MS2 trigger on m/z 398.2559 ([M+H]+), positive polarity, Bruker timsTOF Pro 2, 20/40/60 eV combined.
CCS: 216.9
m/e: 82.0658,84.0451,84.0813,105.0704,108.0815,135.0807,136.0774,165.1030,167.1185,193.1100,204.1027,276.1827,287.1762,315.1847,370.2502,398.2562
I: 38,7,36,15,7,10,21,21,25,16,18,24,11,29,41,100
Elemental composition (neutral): C22H31N5O2. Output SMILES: Cc1cccc(C)c1OC1CCN(C(=O)c2nnn(C3CCNCC3)c2C)CC1.
